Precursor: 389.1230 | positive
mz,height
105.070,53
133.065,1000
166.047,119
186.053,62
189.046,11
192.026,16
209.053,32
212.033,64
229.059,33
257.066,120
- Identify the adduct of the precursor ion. [M+H]+
- Formula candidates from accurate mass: C9H22ClF4N6O2P (-2.4 ppm), C19H15F3N4O2 (+2.6 ppm), C18H25FO4S2 (-5.4 ppm), C13H20ClF3N4O4 (+8.3 ppm); 158 CHNOPSFCl formulas within 10 ppm
- Which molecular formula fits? C19H15F3N4O2
- Annotate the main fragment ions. 257.066 C10H8F3N4O+, 105.070 C8H9+
- Substructures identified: amide, benzene ring, trifluoromethyl
- Predicted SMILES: O=C(NC1CCOc2ccccc21)c1cn(-c2ccccc2C(F)(F)F)nn1
- MS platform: Bruker timsTOF Pro 2
- CE: 20 eV
- Collision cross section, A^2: 187.3
